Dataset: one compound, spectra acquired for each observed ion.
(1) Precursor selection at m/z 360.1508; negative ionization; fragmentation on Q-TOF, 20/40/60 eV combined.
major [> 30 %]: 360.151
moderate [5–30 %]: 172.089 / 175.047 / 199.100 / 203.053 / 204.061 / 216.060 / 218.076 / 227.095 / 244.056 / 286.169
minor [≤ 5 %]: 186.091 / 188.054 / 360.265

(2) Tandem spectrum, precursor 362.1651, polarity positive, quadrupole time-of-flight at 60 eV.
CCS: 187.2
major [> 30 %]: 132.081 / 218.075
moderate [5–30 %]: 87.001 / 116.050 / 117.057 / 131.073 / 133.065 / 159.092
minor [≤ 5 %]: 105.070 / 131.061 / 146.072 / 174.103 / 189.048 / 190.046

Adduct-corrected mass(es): 361.1581 from 360.1508 as [M-H]-; 361.1578 from 362.1651 as [M+H]+.
Formula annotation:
C17H23N5O2S
Assign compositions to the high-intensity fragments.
from the [M+H]+ precursor, 218.075 C11H12N3S+, 189.048 C10H9N2S+, 174.103 C10H12N3+, 146.072 C8H8N3+
Structure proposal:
CCc1ccc(-c2nc(SCC(=O)NCC(=O)NC(C)C)n[nH]2)cc1
Which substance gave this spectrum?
2-(2-{[5-(4-ethylphenyl)-1H-1,2,4-triazol-3-yl]sulfanyl}acetamido)-N-(propan-2-yl)acetamide
